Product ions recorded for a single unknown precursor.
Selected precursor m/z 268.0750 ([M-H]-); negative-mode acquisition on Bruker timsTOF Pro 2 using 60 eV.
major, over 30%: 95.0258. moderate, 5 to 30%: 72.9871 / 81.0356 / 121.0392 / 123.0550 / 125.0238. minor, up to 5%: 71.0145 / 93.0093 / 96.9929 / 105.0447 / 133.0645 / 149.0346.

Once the [M-H]- adduct is accounted for, M = 268.0750 + 1.0073 = 269.0823 Da.
Of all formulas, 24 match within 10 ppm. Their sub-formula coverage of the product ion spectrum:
C13H16ClNO3 +1.5 ppm, 96%
C12H16NO4P +2.2 ppm, 96%
C11H15N3O3S -4.2 ppm, 100%
C9H14F3N3OS +4.9 ppm, 98%
C14H11N3O3 +8.3 ppm, 96%
Given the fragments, C11H15N3O3S is the most plausible formula (-4.2 ppm; RDBE 6).
Fragment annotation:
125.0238 C6H5O3-, loss of C5H9N3S
96.9929 C4HO3-, loss of C7H13N3S
81.0356 C5H5O-, loss of C6H9N3O2S
71.0145 C3H3O2-, loss of C8H11N3OS
Substructure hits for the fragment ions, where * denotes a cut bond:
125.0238 *C(=O)C1CCC1C(=O)O
71.0145 *CC(*)C(=O)O
Candidate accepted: CCCc1nnc(NC(=O)C2CCC2C(=O)O)s1, C11H15N3O3S.
